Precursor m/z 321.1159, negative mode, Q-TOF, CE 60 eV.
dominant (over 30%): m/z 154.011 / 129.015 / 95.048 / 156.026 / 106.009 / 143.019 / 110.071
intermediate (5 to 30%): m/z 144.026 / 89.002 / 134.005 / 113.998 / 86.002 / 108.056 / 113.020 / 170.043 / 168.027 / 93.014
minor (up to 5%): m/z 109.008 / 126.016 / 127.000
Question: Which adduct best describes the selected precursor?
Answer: [M-H]-
Question: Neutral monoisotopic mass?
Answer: 322.1241
Question: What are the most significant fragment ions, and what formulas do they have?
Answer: 156.026 C7H4F2NO-; 154.011 C7H2F2NO-; 129.015 C6H3F2O-
Question: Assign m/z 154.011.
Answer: C7H2F2NO-
Question: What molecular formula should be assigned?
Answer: C15H16F2N4O2
Question: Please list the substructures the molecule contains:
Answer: amide; aniline nitrogen; benzene ring; pyrazole; aryl fluoride
Question: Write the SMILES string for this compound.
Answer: Cc1cc(NC(=O)CN2CCOc3cc(F)c(F)cc32)n(C)n1
